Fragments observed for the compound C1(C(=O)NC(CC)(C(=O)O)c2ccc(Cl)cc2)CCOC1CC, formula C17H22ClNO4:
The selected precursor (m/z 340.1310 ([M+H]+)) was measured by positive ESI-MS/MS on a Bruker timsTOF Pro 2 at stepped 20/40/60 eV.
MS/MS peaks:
ions <- data.frame(Mz = c(77.039, 113.016, 125.016, 127.076, 141.011, 144.102, 168.058, 169.047, 197.037, 214.064, 294.126, 340.131),
  h = c(13, 19, 26, 21, 76, 18, 100, 32, 49, 15, 12, 11),
  ion = c("C6H5+", "C6H6Cl+", "C7H6Cl+", "C7H11O2+", "C7H6ClO+", "C7H14NO2+", "C9H11ClN+", NA, "C10H10ClO2+", "C10H13ClNO2+", "C16H21ClNO2+", "C17H23ClNO4+"))
Ion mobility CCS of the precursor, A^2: 178.9
